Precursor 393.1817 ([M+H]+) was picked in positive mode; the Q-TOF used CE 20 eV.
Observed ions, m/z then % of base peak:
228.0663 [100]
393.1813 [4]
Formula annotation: C23H24N2O4. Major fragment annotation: 228.0663 C13H10NO3+. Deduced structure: Cc1ccc(C(=O)Nc2cc(C(C)(C)C)ccc2O)cc1NC(=O)c1ccco1.
